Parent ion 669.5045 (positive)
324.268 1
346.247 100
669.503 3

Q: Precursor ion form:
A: [2M+Na]+
Q: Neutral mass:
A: 323.2573
Q: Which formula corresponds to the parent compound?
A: C18H33N3O2
Q: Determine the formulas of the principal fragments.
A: 346.247 C18H33N3NaO2+
Q: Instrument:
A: Bruker timsTOF Pro 2
Q: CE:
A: 20 eV
Q: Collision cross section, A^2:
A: 256.4
